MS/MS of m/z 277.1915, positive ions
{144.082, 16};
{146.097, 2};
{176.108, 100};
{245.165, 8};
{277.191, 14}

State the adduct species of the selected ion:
[M+H]+
Q: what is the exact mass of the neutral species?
276.1838
Neutral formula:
C16H24N2O2
Which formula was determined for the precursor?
C16H25N2O2+
What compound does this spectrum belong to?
N,N-diethyl-2-(3-methoxy-1,2,3,4-tetrahydroquinolin-1-yl)acetamide
Write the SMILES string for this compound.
CCN(CC)C(=O)CN1CC(OC)Cc2ccccc21
MS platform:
Bruker timsTOF Pro 2
Collision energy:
20 eV
Collision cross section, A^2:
164.4
